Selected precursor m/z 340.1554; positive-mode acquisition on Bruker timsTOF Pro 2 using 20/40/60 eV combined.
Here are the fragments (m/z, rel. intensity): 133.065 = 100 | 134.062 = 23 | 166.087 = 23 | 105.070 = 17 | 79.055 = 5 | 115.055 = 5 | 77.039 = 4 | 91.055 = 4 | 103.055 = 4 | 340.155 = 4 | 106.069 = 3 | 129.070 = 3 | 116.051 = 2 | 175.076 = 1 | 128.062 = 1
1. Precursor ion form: [M+H]+
2. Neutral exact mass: 339.1471
3. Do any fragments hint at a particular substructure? 91.055 = benzyl/tropylium, 77.039 = phenyl
4. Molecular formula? C20H21NO4
5. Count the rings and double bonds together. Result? 11
6. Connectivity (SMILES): COC(=O)c1ccccc1N(C)C(=O)CC1OCCc2ccccc21
